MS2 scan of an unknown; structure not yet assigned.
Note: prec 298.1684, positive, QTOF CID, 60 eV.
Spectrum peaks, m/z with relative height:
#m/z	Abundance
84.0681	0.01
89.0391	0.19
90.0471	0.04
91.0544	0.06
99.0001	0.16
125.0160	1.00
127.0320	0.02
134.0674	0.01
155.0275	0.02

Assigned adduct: [M+H]+. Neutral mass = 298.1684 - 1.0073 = 297.1611 Da.
Formula: C15H24ClN3O, +1.1 ppm, RDBE 5 (one of 19 candidates at 10 ppm).
Working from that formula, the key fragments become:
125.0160 C7H6Cl+, loss of C8H19N3O; chlorobenzyl
99.0001 C5H4Cl+, loss of C10H21N3O
91.0544 C7H7+, loss of C8H18ClN3O; benzyl/tropylium
90.0471 C7H6+, loss of C8H19ClN3O
89.0391 C7H5+, loss of C8H20ClN3O
Fragment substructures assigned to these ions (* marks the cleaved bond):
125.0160 *Cc1cc(Cl)ccc1*
This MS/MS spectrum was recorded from COc1ccc(Cl)cc1CN1CCN(CCCN)CC1, which has the formula C15H24ClN3O.
